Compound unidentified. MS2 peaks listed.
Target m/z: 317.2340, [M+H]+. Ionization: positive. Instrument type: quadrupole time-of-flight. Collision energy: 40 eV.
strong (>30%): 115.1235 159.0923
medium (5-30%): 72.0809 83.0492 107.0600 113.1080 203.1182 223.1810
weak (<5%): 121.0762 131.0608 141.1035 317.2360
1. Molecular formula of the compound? C18H28N4O
2. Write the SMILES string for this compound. CCN1CCN(C(=O)CC2CCN(c3ccccn3)CC2)CC1
3. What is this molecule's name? 1-(4-ethylpiperazin-1-yl)-2-[1-(pyridin-2-yl)piperidin-4-yl]ethan-1-one
